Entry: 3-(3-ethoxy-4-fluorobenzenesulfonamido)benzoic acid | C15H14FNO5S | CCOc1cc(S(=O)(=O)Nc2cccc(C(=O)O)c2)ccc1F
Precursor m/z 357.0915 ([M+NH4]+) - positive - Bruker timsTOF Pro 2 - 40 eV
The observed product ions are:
large:
92.0494 120.0445
medium:
111.0245 127.0190 137.0488 139.0553 203.0177 322.0586
small:
65.0393 91.0543 139.0299 161.0967 161.1005 174.9887
